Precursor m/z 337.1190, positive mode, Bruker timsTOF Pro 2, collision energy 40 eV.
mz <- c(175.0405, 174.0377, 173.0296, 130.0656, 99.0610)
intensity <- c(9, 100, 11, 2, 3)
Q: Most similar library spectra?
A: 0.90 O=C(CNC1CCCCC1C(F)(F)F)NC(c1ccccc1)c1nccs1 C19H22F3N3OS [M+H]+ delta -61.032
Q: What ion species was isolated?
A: [M+H]+
Q: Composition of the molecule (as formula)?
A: C17H18F2N2OS
Q: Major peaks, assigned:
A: 174.0377 C10H8NS+; 173.0296 C10H7NS+; 99.0610 C6H8F+
Q: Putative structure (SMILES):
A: O=C(NC(c1ccccc1)c1nccs1)C1CCC(F)(F)CC1
Q: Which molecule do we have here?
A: 4,4-difluoro-N-[phenyl(1,3-thiazol-2-yl)methyl]cyclohexane-1-carboxamide
